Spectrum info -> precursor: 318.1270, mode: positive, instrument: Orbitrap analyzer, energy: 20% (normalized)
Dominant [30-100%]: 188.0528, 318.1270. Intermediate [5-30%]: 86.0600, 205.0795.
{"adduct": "[M+H]+", "formula": "C16H19N3O2S", "smiles": "c1(CNC(=O)C2CC(O)CN2)ccc(-c2scnc2C)cc1", "name": "(2S,4R)-4-hydroxy-N-(4-(4-methylthiazol-5-yl)benzyl)pyrrolidine-2-carboxamide"}
